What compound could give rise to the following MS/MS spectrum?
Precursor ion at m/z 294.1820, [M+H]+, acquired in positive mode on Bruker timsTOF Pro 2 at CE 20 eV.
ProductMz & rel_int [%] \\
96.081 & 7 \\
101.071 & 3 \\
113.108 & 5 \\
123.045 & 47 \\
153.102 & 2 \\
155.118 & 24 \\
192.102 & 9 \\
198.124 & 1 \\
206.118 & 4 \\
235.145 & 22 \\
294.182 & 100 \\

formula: C15H23N3O3
smiles: CNC(=O)CN1CCC(NC(=O)c2cc(C)oc2C)CC1
